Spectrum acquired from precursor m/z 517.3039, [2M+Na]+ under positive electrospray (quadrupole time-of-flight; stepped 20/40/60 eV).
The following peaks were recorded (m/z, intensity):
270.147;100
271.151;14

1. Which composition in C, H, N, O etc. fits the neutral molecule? C15H21NO2
2. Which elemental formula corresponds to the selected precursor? C30H42N2NaO4+
3. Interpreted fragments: 270.147 C15H21NNaO2+
